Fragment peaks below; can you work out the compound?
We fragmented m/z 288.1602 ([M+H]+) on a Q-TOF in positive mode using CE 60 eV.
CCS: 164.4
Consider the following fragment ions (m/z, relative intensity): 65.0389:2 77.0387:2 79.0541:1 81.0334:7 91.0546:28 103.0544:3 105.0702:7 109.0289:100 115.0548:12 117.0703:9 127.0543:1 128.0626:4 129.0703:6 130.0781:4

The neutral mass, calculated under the [M+H]+ assumption, is 288.1602 - 1.0073 = 287.1529 Da.
17 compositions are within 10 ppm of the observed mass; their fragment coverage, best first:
C17H21NO3 +2.7 ppm, 99%
C10H18FN7O2 +8.1 ppm, 90%
C11H22N5O2P +6.3 ppm, 89%
Result: C17H21NO3 explains the most MS/MS signal at +2.7 ppm, RDBE 8.
So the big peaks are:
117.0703 C9H9+, loss of C8H13NO3
115.0548 C9H7+, loss of C8H15NO3
109.0289 C6H5O2+, loss of C11H17NO
91.0546 C7H7+, loss of C10H15NO3; benzyl/tropylium
81.0334 C5H5O+, loss of C12H17NO2
Possible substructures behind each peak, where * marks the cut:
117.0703 *C(*)(C)Cc1ccccc1
115.0548 *C(*)(C)Cc1ccccc1
109.0289 *C(=O)c1occc1C
91.0546 *Cc1ccccc1
Taken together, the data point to Cc1ccoc1C(=O)NCC(C)(CO)Cc1ccccc1 (C17H21NO3).
